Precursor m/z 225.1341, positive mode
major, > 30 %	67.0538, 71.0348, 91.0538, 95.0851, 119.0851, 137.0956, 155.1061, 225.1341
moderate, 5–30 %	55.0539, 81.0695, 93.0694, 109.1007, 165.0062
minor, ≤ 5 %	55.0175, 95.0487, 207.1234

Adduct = [M+H]+
Formula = C10H16N4O2
Fragments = 155.1061 C9H15O2+, 137.0956 C9H13O+, 95.0851 C7H11+
Smiles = O=C(O)CC1(Cn2cnnn2)CCCCC1
Name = [1-(1H-tetrazol-1-ylmethyl)cyclohexyl]acetic acid
Instrument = Orbitrap ID-X
Collision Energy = merged NCE 20/30/60
